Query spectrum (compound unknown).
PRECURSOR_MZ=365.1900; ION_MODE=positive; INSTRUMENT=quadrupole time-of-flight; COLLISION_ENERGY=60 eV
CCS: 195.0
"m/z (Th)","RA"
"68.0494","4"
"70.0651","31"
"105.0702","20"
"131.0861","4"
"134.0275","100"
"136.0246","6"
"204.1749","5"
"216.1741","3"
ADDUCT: [M+H]+
PRECURSOR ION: C19H29N2O3S+
FRAGMENTS: 134.0275 C4H8NO2S+; 105.0702 C8H9+; 70.0651 C4H8N+
FORMULA: C19H28N2O3S
SMILES: c1cc(CCC2CCN(C(=O)CN3CCCS3(=O)=O)CC2)ccc1C
